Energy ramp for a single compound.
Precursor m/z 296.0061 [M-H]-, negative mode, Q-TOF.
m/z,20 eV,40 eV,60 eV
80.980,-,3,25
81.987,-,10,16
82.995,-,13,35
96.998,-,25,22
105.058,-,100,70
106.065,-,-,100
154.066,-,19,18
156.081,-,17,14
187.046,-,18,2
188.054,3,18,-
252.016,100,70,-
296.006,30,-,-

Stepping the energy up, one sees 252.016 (C11H10NO2S2-) lose its lead to 106.065 (C7H8N-).
Q: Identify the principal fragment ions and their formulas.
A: 252.016 C11H10NO2S2-, 106.065 C7H8N-, 82.995 C4H3S-, 81.987 C4H2S-, 80.980 C4HS-
Q: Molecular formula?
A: C12H11NO4S2
Q: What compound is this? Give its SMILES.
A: Cc1cccc(NS(=O)(=O)c2ccsc2)c1C(=O)O
